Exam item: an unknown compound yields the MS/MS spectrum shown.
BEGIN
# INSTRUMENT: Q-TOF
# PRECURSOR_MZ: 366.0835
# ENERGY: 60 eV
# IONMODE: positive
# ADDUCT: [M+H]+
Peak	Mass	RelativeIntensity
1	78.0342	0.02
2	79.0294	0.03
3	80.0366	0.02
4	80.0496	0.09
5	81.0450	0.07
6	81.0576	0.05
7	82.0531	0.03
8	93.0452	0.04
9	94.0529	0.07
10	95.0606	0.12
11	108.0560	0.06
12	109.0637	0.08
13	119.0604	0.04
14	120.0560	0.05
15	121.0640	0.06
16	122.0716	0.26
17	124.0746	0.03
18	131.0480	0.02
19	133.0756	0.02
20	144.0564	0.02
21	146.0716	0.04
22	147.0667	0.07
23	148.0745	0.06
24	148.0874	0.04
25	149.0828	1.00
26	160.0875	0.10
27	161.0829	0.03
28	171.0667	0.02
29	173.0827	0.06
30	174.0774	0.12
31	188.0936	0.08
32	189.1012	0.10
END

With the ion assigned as [M+H]+, the free molecule has mass 366.0835 - 1.0073 = 365.0762.
Formula: C15H13F2N5O2S, +1.2 ppm, RDBE 11 (one of 124 candidates at 10 ppm).
Proposed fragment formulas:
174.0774 C8H8N5+, loss of C7H6F2O2S
173.0827 C9H9N4+, loss of C6H5F2NO2S
95.0606 C5H7N2+, loss of C10H7F2N3O2S
93.0452 C5H5N2+, loss of C10H9F2N3O2S
81.0450 C4H5N2+, loss of C11H9F2N3O2S
Putative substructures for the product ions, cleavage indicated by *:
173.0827 *c1cc(C)nn1-c1ccc(C)nn1
95.0606 *c1ccc(C)nn1
93.0452 *c1ccc(C)nn1
81.0450 *c1cc(C)nn1*
We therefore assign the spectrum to Cc1ccc(-n2nc(C)cc2NS(=O)(=O)c2ccc(F)cc2F)nn1, a compound of formula C15H13F2N5O2S.
